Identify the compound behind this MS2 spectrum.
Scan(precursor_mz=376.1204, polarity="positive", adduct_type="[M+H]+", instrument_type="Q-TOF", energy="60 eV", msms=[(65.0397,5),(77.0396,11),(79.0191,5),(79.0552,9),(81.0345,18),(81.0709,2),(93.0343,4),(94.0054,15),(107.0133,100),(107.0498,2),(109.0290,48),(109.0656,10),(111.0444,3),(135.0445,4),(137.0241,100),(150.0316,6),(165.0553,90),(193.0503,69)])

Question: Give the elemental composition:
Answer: C19H18FNO6
Question: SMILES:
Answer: c1cc(F)ccc1CC(NC(=O)c1cc(OC)c2c(c1)OCCO2)C(=O)O
Question: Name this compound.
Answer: 3-(4-fluorophenyl)-2-[(8-methoxy-2,3-dihydro-1,4-benzodioxin-6-yl)formamido]propanoic acid
